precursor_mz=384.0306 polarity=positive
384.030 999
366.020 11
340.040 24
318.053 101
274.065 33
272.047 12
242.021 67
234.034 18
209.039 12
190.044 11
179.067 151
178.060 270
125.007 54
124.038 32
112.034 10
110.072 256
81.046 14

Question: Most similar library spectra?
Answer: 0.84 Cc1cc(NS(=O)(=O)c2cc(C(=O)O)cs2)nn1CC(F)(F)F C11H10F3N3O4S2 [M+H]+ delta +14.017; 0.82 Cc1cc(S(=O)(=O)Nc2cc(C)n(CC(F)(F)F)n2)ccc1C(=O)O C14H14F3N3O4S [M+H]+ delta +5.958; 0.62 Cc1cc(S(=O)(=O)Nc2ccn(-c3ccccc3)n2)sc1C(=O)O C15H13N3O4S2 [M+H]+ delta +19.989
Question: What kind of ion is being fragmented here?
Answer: [M+H]+
Question: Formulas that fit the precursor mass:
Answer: C11H9ClF3N5O5 (-2.9 ppm), C12H12F3N3O4S2 (+3.1 ppm), C12H14ClNO11 (-5.8 ppm); 179 CHNOPSFCl formulas within 10 ppm
Question: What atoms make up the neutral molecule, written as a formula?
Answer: C12H12F3N3O4S2
Question: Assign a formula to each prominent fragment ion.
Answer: 178.060 C6H7F3N3+
Question: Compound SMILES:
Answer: Cc1cc(S(=O)(=O)Nc2cc(C)n(CC(F)(F)F)n2)sc1C(=O)O
Question: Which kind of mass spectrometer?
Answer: Bruker timsTOF Pro 2
Question: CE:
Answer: 20/40/60 eV combined
Question: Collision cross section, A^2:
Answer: 179.0
